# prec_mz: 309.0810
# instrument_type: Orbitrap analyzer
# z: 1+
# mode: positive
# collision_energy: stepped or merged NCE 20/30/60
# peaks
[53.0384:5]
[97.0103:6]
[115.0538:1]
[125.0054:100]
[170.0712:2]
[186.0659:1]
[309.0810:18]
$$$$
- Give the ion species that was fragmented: [M+H]+
- Which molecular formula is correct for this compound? C16H12N4OS
- So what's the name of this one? 5-(5-METHYLTHIOPHEN-2-YL)-3-[3-(1H-PYRAZOL-5-YL)PHENYL]-1,2,4-OXADIAZOLE
- Report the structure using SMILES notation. Cc1ccc(-c2nc(-c3cccc(-c4ccn[nH]4)c3)no2)s1
